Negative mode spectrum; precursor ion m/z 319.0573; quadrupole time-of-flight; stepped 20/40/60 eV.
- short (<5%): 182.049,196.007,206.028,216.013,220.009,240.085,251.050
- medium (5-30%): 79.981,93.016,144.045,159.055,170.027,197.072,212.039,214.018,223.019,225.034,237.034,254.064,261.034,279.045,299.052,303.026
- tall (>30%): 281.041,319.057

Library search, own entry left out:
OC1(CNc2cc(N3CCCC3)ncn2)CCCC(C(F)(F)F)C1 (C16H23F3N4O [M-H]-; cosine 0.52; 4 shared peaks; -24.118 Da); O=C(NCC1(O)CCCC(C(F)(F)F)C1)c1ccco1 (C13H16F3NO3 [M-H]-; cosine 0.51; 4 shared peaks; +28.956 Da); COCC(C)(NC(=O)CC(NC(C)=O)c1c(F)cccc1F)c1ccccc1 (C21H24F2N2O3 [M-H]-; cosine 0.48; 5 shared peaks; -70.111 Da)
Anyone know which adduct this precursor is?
[M-H]-
Calc. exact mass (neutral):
320.0642
Formulas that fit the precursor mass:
C12H14F2N2O4S (+1.1 ppm), C10H20Cl2FN2O2P (+7.0 ppm), C14H21ClO2S2 (-8.0 ppm); 91 CHNOPSFCl formulas within 10 ppm
Suggest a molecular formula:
C12H14F2N2O4S
Interpreted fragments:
281.041 C12H10FN2O3S-, 225.034 C9H9N2O3S-, 93.016 C3H3F2O-
Give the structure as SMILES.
Cc1c(C(=O)N2CC(O)(C(F)F)C2)cccc1S(N)(=O)=O
